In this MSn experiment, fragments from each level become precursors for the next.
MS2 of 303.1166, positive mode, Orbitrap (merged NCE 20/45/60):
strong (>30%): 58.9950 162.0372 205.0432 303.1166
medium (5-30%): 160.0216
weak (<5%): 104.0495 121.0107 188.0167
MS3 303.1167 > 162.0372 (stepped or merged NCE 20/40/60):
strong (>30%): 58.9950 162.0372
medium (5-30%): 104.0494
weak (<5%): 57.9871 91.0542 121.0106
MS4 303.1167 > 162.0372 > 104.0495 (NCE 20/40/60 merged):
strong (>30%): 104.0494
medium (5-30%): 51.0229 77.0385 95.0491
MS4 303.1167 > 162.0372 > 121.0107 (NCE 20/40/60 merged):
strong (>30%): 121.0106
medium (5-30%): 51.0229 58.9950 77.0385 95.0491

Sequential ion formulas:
C16H19N2O2S+ -(C7H11NO2)-> C9H8NS+ -(C2H2S)-> C7H6N+
C16H19N2O2S+ -(C7H11NO2)-> C9H8NS+ -(C2H3N)-> C7H5S+
Fragmented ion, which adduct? [M+H]+
Neutral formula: C16H18N2O2S
Structure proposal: CC1(NC(=O)c2cnc(-c3ccccc3)s2)CCOCC1
